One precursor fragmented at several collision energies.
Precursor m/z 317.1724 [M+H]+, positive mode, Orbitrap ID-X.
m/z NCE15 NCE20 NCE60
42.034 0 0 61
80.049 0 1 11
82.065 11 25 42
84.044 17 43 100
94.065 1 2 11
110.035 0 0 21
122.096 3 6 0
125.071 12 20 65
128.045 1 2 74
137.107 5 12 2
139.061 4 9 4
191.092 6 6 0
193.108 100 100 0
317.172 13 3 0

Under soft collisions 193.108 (C9H13N4O+) leads; under hard collisions 84.044 (C4H6NO+) leads.
Question: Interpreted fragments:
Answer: 193.108 C9H13N4O+; 137.107 C8H13N2+; 125.071 C6H9N2O+; 110.035 C4H4N3O+; 94.065 C6H8N+; 84.044 C4H6NO+; 82.065 C5H8N+; 80.049 C5H6N+
Question: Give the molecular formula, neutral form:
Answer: C15H20N6O2
Question: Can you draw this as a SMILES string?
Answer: CCc1cnc(OC2CCN(C(=O)c3cn(C)nn3)CC2)nc1
